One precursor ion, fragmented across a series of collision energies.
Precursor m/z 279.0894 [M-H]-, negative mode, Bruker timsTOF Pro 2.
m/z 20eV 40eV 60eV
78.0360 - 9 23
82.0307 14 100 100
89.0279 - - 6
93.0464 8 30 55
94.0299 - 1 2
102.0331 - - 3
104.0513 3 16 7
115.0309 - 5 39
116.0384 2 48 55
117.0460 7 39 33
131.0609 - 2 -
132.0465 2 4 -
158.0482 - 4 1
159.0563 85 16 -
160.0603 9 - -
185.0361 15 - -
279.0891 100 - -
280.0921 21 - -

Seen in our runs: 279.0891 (C15H11N4O2-) tops the low-energy scan, 82.0307 (C4H4NO-) tops the high-energy scan.
1. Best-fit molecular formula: C15H12N4O2
2. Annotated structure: Cc1onc(-c2ccncc2)c1C(=O)Nc1ccncc1
